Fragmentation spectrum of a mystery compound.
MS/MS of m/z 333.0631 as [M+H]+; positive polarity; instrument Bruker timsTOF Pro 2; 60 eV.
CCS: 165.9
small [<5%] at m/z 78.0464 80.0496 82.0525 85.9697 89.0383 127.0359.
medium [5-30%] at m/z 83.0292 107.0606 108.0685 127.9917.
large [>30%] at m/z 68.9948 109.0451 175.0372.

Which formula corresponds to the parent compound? C12H11F3N4O2S. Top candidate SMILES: CN(Cc1ccc(OC(F)(F)F)cc1)C(=O)Nc1nncs1.
